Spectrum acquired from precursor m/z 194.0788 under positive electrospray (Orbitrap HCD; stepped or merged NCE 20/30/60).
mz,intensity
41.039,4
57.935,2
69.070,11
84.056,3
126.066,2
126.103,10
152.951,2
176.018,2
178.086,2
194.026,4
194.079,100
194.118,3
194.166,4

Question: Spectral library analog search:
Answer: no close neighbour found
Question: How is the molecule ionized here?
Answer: [M+Na]+
Question: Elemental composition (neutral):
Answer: C8H13NO3
Question: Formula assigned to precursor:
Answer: C8H13NNaO3+
Question: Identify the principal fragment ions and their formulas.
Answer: 69.070 C5H9+, 41.039 C3H5+
Question: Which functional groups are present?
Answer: carboxylic acid; amide; piperidine
Question: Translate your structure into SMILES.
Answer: CC(=O)N1CCCC(C(=O)O)C1
